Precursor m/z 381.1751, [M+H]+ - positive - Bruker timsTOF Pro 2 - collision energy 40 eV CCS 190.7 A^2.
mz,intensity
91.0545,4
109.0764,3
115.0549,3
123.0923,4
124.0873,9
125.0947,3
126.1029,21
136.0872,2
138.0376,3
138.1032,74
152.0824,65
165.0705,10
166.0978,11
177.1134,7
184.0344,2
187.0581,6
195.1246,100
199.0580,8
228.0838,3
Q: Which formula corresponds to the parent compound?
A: C21H24N4OS
Q: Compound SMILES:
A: Cc1nn(C)c(C)c1NC(=O)CN1CCc2sccc2C1c1ccccc1
Q: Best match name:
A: 2-{4-phenyl-4H,5H,6H,7H-thieno[3,2-c]pyridin-5-yl}-N-(1,3,5-trimethyl-1H-pyrazol-4-yl)acetamide
